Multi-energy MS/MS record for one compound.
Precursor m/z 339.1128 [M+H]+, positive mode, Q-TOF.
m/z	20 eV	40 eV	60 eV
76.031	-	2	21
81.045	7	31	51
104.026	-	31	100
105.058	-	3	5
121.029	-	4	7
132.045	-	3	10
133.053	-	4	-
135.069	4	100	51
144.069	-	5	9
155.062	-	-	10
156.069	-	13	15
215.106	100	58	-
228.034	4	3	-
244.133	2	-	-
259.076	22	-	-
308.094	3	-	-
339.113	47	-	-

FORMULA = C14H18N4O4S
SMILES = CON(C)S(=O)(=O)c1ccc(C(=O)N(C)Cc2ncc[nH]2)cc1
NAME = N-[(1H-imidazol-2-yl)methyl]-4-[methoxy(methyl)sulfamoyl]-N-methylbenzamide
